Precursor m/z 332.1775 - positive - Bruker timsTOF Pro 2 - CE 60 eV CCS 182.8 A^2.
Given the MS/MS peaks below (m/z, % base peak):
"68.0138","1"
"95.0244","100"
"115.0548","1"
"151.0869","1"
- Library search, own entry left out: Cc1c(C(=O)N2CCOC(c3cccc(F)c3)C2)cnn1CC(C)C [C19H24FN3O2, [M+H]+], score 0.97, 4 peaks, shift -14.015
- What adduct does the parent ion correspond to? [M+H]+
- Neutral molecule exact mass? 331.1696
- Candidate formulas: C18H22FN3O2 (+1.9 ppm), C18H25N3OS (-4.9 ppm), C13H25N5O3S (+7.3 ppm); 37 CHNOPSFCl formulas within 10 ppm
- State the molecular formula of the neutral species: C18H22FN3O2
- formula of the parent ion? C18H23FN3O2+
- Product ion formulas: 95.0244 C4H3N2O+
- Detected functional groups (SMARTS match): amide, benzene ring, morpholine, pyrazole, aryl fluoride
- Library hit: 2-(3-fluorophenyl)-4-[1-(2-methylpropyl)-1H-pyrazole-4-carbonyl]morpholine
- Translate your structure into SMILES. CC(C)Cn1cc(C(=O)N2CCOC(c3cccc(F)c3)C2)cn1
